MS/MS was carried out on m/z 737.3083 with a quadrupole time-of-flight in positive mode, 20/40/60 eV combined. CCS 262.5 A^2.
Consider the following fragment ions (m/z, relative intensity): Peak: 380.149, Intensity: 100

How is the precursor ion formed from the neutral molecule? [2M+Na]+
Composition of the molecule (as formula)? C21H19N5O
For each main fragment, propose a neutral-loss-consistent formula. 380.149 C21H19N5NaO+
